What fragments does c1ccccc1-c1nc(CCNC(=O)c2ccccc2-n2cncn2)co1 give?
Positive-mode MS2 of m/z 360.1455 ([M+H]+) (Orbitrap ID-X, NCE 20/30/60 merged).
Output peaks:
69.033 49
90.034 132 C6H4N+
92.049 44 C6H6N+
104.049 46 C7H6N+
145.040 90
172.051 999 C9H6N3O+
172.076 206 C11H10NO+
360.145 85 C20H18N5O2+
